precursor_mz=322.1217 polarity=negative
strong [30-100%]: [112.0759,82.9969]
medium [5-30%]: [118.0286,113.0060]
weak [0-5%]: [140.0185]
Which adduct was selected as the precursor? [M-H]-
Exact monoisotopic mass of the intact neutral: 323.1304
So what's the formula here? C15H21N3O3S
Annotate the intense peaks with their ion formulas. 140.0185 C6H6NOS-; 113.0060 C5H5OS-; 112.0759 C6H10NO-; 82.9969 C4H3S-
Degree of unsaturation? 7
Functional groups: amide; lactam; thiophene
Structure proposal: O=C(CNC(=O)c1ccsc1)NCCN1CCCCCC1=O
Instrument: Bruker timsTOF Pro 2
CE: 60 eV
Collision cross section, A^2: 172.2
